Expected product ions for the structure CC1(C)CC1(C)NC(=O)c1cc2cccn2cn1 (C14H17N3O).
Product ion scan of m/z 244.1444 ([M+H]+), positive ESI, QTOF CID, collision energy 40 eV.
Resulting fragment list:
90.034 13 C6H4N+
117.046 100 C7H5N2+
145.041 26 C8H5N2O+
